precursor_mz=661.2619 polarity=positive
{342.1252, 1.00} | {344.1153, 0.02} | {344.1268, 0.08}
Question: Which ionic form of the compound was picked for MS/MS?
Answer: [2M+Na]+
Question: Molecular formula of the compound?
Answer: C16H21N3O2S
Question: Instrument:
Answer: Bruker timsTOF Pro 2
Question: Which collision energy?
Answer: 40 eV
Question: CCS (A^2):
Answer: 254.3
